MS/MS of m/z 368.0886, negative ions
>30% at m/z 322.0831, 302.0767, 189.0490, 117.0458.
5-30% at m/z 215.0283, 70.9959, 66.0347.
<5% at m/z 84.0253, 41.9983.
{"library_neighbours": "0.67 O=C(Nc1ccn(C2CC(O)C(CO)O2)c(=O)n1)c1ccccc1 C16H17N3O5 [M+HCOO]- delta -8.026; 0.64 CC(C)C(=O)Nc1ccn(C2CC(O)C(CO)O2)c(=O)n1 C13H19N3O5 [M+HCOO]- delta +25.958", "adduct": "[M+HCOO]-", "neutral_mass": "323.0904", "formula": "C15H15F2N3OS", "fragments": "322.0831 C15H14F2N3OS-; 189.0490 C10H9N2S-; 117.0458 C7H5N2-", "neutral_losses": "CH2O2 (formic acid from the adduct) to 322.0831", "diagnostic_ions": "41.9983 = cyanate", "smiles": "Cc1csc(-c2ccc(NC(=O)N3CCC(F)(F)C3)cc2)n1", "instrument": "Orbitrap ID-X, MSn scans merged into one pseudo-MS2", "collision_energy": "NCE 15/20/40/60 merged"}
